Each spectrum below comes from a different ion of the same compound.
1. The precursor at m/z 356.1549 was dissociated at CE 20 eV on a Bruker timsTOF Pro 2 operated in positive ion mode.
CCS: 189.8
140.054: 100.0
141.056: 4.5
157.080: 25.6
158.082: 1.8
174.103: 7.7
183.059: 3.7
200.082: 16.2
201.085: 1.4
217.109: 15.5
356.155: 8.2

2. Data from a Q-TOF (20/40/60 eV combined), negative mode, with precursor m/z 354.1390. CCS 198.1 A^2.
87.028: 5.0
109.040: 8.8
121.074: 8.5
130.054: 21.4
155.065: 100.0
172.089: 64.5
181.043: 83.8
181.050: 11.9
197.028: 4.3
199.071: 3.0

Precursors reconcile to 355.1476 from 356.1549 as [M+H]+; 355.1463 from 354.1390 as [M-H]-.
Deduce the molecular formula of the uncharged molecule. C18H21N5OS. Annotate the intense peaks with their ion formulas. from the [M+H]+ precursor, 217.109 C11H13N4O+; 200.082 C11H10N3O+; 174.103 C10H12N3+; 157.080 C7H13N2S+; 140.054 C7H10NS+. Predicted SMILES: CCc1nc(C(C)NC(=O)Nc2cnn(-c3ccccc3)c2C)cs1. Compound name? 3-[1-(2-ethyl-1,3-thiazol-4-yl)ethyl]-1-(5-methyl-1-phenyl-1H-pyrazol-4-yl)urea.
